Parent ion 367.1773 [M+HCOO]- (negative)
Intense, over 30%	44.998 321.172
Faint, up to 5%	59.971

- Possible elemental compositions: C19H22N4O (-0.8 ppm), C11H26N6O3S (+1.2 ppm), C14H22F4N4 (+3.2 ppm), C16H28F2O2S (+4.0 ppm); 13 CHNOPSFCl formulas within 5 ppm
- Which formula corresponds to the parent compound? C19H22N4O
- Top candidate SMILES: Cc1c(-c2cccc(NC(=O)CC(C)(C)C)c2)nc2ncccn12
- Instrument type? Orbitrap ID-X
- Which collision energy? NCE 20%
